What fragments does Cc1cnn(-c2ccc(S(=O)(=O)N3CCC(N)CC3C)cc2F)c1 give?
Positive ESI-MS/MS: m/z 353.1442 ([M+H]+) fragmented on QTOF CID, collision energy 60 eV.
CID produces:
#M/Z	rel_int	annotation
108.025	0.68
128.050	0.25
135.038	0.69
148.057	0.56
155.061	0.29
175.068	1.00	C10H8FN2+
176.075	0.47
191.062	0.59
Collision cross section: 188.0
